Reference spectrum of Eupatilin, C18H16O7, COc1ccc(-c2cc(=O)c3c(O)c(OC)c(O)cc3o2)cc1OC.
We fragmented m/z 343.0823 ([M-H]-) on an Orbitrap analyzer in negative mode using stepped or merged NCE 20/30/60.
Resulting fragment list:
65.003 | 3; 132.021 | 10; 135.008 | 4; 136.987 | 5; 147.044 | 7; 163.003 | 9; 164.982 | 5; 198.031 | 5; 214.026 | 6; 226.026 | 3; 242.021 | 10; 269.008 | 5; 270.016 | 24; 282.015 | 4; 285.038 | 4; 298.010 | 29; 313.034 | 64; 327.050 | 3; 328.058 | 87; 343.081 | 100
